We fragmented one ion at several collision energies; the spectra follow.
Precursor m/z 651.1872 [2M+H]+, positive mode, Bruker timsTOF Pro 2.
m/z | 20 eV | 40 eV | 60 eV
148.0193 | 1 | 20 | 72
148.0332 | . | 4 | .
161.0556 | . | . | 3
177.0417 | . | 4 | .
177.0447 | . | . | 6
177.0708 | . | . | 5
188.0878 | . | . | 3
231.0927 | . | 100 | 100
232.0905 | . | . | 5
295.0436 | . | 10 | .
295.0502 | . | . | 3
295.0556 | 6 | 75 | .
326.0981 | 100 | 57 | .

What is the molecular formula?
C14H16FN3O3S
Predicted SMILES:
CNS(=O)(=O)C1CCCN(C(=O)c2ccc(F)c(C#N)c2)C1
